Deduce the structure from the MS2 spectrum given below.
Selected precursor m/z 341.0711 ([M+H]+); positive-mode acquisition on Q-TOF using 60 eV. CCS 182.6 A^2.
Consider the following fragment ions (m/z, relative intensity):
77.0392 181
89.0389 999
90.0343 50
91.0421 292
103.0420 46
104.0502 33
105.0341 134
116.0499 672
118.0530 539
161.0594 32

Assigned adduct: [M+H]+. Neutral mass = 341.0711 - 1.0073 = 340.0638 Da.
Formula: C16H12N4O3S, +2.4 ppm, RDBE 13 (one of 117 candidates at 10 ppm).
Fragment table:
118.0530 C7H6N2+, loss of C9H7N2O3S
116.0499 C8H6N+, loss of C8H7N3O3S
103.0420 C7H5N+, loss of C9H8N3O3S
89.0389 C7H5+, loss of C9H8N4O3S
77.0392 C6H5+, loss of C10H8N4O3S; phenyl
Substructure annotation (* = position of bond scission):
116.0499 *c1ccc(C#N)cc1C
103.0420 *c1ccc(C#N)cc1*
89.0389 *c1ccc(*)c(C)c1
77.0392 *c1ccccc1
Confirmed: Cc1cc(C#N)ccc1S(=O)(=O)Nc1nnc(-c2ccccc2)o1 (C16H12N4O3S).
